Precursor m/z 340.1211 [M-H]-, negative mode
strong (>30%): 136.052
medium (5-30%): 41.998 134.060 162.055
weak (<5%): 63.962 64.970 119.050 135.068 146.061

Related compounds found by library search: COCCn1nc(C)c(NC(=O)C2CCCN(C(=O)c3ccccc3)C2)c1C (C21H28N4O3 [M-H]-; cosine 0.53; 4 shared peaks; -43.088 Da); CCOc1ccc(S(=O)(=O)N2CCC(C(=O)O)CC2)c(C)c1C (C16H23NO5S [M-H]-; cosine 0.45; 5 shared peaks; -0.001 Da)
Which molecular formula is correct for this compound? C16H23NO5S
Top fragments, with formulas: 63.962 O2S-; 41.998 CNO-
Which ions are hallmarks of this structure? 41.998 = cyanate
Contained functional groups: amide; methoxy; sulfonamide; benzene ring
What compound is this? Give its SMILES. COc1ccc(S(=O)(=O)NC(=O)C2CCCOCC2)c(C)c1C
Which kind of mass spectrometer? Orbitrap ID-X
Collision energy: 60% (normalized)
